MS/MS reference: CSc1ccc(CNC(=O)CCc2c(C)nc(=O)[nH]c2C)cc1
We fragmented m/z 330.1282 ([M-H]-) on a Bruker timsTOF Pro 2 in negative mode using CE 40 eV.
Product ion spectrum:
123.056 6 "C6H7N2O-"
135.057 11 "C7H7N2O-"
136.023 100 "C7H6NS-"
177.065 4 "C9H9N2O2-"
179.041 44 "C9H9NOS-"
